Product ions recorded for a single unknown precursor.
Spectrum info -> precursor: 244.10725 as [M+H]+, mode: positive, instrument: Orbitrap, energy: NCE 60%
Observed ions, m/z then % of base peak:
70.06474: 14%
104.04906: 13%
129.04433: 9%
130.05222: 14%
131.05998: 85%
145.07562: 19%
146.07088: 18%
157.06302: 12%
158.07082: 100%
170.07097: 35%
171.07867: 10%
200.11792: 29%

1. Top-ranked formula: C13H13N3O2
2. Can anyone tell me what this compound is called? 1-(quinazolin-4-yl)pyrrolidine-2-carboxylic acid
3. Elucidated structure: c1ccc2c(N3CCCC3C(=O)O)ncnc2c1
